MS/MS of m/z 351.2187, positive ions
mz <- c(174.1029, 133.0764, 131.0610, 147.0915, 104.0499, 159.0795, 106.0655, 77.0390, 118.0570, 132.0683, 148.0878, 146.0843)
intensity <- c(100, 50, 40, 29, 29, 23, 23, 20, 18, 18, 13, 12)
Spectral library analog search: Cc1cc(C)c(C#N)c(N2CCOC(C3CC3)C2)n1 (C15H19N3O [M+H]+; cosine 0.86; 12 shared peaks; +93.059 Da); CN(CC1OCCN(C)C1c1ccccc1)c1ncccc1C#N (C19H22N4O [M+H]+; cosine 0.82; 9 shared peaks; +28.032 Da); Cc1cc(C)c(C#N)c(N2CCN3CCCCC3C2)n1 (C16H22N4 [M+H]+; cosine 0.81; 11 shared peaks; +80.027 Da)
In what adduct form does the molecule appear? [M+H]+
Which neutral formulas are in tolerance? C21H26N4O (+2.2 ppm), C19H31N2O2P (-2.5 ppm), C13H27F5N4O (+2.6 ppm); 27 CHNOPSFCl formulas within 10 ppm
Molecular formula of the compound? C21H26N4O
Precursor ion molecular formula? C21H27N4O+
Main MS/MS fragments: 174.1029 C10H12N3+; 147.0915 C9H11N2+; 133.0764 C8H9N2+; 131.0610 C8H7N2+; 104.0499 C7H6N+
What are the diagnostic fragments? 77.0390 = phenyl
Number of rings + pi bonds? 11
Structural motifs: tertiary amine, nitrile, benzene ring, pyridine, morpholine
Putative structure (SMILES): C1(CN(C)c2nc(C)cc(C)c2C#N)OCCN(C)C1c1ccccc1
Instrument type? Bruker timsTOF Pro 2
Which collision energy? 60 eV
CCS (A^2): 184.1
